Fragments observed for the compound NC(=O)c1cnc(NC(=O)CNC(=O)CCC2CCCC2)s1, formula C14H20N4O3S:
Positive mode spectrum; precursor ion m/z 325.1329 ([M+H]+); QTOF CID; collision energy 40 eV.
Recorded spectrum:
79.054: 0.19 "C6H7+"
81.070: 0.04 "C6H9+"
97.101: 0.06 "C7H13+"
101.017: 0.22 "C3H5N2S+"
107.086: 0.20 "C8H11+"
125.097: 0.12 "C8H13O+"
126.997: 0.05 "C4H3N2OS+"
144.023: 1.00 "C4H6N3OS+"
146.019: 0.07
156.023: 0.06 "C5H6N3OS+"
182.117: 0.02 "C10H16NO2+"
184.017: 0.04 "C6H6N3O2S+"
CCS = 182.4
